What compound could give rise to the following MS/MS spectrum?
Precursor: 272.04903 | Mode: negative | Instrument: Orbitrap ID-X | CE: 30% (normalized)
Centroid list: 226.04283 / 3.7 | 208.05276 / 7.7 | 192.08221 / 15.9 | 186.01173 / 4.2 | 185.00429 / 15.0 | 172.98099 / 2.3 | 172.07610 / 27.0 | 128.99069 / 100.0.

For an [M-H]- ion, the uncharged species has mass 272.04903 + 1.0073 = 273.0563 Da.
Of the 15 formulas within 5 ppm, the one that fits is C12H13ClFNO3 (-1.8 ppm, RDBE 6).
Fragment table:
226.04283 C11H10ClFNO-, loss of formic acid (or H2O + CO) (CH2O2)
208.05276 C11H11ClNO-, loss of CHFO2
192.08221 C11H11FNO-, loss of CHClO2
172.07610 C11H10NO-, loss of CH2ClFO2
128.99069 C6H3ClF-, loss of C6H9NO3
Fragment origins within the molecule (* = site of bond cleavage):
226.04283 *C(CC)N(C)C(=O)c1ccc(Cl)c(F)c1
208.05276 *c1cc(C(=O)N(C)C(*)CC)ccc1Cl
192.08221 *c1ccc(C(=O)N(C)C(*)CC)cc1F
128.99069 *c1ccc(Cl)c(F)c1
Candidate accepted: CCC(C(=O)O)N(C)C(=O)c1ccc(Cl)c(F)c1, C12H13ClFNO3.
